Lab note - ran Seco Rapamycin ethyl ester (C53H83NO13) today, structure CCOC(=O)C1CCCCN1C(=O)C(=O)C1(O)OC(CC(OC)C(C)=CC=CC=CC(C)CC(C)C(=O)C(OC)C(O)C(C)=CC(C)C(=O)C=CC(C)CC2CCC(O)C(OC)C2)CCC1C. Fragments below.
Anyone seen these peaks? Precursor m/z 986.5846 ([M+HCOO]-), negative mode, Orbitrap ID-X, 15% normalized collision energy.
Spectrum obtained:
97.066 3 C6H9O-
261.185 5
321.162 3
321.205 100 C19H29O4-
496.304 9
528.332 6 C31H46NO6-
572.321 15 C32H46NO8-
586.333 3
618.363 20 C34H52NO9-
646.361 3
